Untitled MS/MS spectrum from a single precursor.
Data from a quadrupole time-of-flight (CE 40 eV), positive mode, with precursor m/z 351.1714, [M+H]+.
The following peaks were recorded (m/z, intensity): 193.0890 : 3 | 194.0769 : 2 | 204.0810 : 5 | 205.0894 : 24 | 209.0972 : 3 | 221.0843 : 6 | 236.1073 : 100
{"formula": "C21H22N2O3", "smiles": "COc1ccc(-c2[nH]c3ccccc3c2CCC(=O)N2CCCO2)cc1"}
